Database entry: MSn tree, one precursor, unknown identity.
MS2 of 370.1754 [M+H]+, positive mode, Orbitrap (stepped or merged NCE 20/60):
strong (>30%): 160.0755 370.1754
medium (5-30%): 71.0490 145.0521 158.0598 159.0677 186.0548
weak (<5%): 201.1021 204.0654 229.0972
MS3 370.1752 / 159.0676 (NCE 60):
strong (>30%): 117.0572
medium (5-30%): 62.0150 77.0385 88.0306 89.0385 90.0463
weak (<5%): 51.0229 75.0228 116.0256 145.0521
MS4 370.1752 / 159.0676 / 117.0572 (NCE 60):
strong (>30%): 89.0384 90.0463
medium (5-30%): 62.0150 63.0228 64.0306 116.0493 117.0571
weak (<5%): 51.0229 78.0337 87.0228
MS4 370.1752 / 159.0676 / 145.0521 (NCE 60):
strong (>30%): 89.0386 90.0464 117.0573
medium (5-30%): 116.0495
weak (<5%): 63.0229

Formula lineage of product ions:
C20H24N3O4+, minus C10H15N2O3 gives C10H9NO+, minus C2H2O gives C8H7N+
C20H24N3O4+, minus C10H15N2O3 gives C10H9NO+, minus CH2 gives C9H7NO+
formula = C20H23N3O4
smiles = COc1ccc2nccc(C(=O)N3CCN(C(=O)C4CCCO4)CC3)c2c1
